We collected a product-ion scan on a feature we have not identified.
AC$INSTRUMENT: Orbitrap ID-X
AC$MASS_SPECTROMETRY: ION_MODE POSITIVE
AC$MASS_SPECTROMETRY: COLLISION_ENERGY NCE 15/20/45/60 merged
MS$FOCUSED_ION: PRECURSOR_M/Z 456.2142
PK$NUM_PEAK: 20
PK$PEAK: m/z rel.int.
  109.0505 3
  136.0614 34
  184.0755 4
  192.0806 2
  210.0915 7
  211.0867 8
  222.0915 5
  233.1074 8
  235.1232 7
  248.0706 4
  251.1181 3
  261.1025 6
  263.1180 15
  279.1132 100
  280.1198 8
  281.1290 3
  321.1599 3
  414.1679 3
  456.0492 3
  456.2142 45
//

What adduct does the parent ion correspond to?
[M+H]+
What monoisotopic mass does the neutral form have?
455.2070
What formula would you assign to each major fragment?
279.1132 C17H15N2O2+, 263.1180 C17H15N2O+, 261.1025 C17H13N2O+, 235.1232 C16H15N2+, 233.1074 C16H13N2+, 210.0915 C14H12NO+, 184.0755 C12H10NO+, 136.0614 C5H6N5+
Precursor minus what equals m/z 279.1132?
C8H11N5
Which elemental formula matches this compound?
C25H25N7O2
RDB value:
17
Deduced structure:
CC(Nc1ncnc(N)c1C#N)c1cc2cccc(-c3ccc(=O)n(C)c3)c2c(=O)n1C(C)C
